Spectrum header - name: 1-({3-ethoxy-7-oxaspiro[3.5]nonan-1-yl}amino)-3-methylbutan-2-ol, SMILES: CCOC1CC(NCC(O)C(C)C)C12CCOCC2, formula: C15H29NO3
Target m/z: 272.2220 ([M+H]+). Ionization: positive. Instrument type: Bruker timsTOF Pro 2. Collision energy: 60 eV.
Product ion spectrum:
strong (>30%): 77.0387 [C6H5+] 91.0545 [C7H7+]
medium (5-30%): 67.0547 [C5H7+] 79.0545 [C6H7+] 81.0699 [C6H9+] 93.0701 [C7H9+] 95.0860 [C7H11+]
weak (<5%): 65.0389 [C5H5+] 81.0336 [C5H5O+] 103.0542 [C8H7+] 105.0706 [C8H9+]
CCS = 166.6
